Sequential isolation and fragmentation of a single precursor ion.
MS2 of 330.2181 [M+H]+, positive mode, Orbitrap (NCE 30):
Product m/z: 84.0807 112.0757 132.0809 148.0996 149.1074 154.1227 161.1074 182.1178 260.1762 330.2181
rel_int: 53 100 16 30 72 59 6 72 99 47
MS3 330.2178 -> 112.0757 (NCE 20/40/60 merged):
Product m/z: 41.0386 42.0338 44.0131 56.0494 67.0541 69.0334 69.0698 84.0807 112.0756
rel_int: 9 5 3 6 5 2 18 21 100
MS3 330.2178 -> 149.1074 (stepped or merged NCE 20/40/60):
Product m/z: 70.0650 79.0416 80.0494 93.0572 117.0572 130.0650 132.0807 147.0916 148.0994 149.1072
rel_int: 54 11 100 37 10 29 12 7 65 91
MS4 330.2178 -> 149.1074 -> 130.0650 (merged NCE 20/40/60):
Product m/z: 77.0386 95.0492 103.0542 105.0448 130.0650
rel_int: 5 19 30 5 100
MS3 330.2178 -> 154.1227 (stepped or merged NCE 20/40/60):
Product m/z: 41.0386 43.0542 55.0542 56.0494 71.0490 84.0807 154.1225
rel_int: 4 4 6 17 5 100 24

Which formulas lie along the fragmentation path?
C19H28N3O2+ -(C13H18N2O)-> C6H10NO+
C19H28N3O2+ -(C10H15NO2)-> C9H13N2+ -(H5N)-> C9H8N+
C19H28N3O2+ -(C10H12N2O)-> C9H16NO+
Q: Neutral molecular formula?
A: C19H27N3O2
Q: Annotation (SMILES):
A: CCCC(=O)N1CCCC(C(=O)N2CCCC2c2ccncc2)C1
